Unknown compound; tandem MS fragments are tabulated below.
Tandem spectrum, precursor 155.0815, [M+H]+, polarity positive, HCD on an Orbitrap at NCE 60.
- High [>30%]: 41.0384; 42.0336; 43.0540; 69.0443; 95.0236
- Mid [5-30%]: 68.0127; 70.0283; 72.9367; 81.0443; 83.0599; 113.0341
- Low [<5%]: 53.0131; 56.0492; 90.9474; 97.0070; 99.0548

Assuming [M+H]+, what neutral mass results? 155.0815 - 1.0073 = 154.0742 Da.
Which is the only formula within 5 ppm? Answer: C7H10N2O2 (0.0 ppm, RDBE 4).
Fragments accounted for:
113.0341 C4H5N2O2+, loss of propene (C3H6)
95.0236 C4H3N2O+, loss of C3H8O
83.0599 C4H7N2+, loss of C3H4O2
81.0443 C4H5N2+, loss of C3H6O2
69.0443 C3H5N2+, loss of C4H6O2
43.0540 C3H7+, loss of C4H4N2O2
41.0384 C3H5+, loss of C4H6N2O2
Give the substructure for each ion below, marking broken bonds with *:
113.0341 *n1cc(C(=O)O)cn1
95.0236 *C(=O)c1cnn(*)c1
83.0599 *Cn1cc(*)cn1
81.0443 *Cn1cc(*)cn1
We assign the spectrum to 1-Propyl-1H-pyrazole-4-carboxylic acid, formula C7H10N2O2, SMILES c1c(C(=O)O)cnn1CCC.
